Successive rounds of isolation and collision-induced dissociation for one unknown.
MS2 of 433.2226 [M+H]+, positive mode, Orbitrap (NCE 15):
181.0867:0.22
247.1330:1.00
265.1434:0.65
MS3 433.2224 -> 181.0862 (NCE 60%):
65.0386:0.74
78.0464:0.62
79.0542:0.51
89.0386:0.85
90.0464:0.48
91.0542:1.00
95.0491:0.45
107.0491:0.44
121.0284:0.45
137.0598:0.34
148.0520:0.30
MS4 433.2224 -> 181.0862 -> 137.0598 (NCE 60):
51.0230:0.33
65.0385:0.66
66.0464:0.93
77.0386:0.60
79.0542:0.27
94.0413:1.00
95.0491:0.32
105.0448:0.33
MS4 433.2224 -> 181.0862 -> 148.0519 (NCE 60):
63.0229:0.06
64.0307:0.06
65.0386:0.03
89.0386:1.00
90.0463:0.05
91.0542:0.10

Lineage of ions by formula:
C24H33O7+ -(C14H20O4)-> C10H13O3+ -(C2H4O)-> C8H9O2+
C24H33O7+ -(C14H20O4)-> C10H13O3+ -(CH5O)-> C9H8O2+
Q: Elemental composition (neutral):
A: C24H32O7
Q: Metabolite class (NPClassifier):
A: Shikimates and Phenylpropanoids; Lignans; Furanoid lignans
Q: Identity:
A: (2R,3R,4R,5R)-3,4-dimethyl-2,5-bis(3,4,5-trimethoxyphenyl)oxolane
Q: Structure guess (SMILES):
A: COc1cc(C2OC(c3cc(OC)c(OC)c(OC)c3)C(C)C2C)cc(OC)c1OC
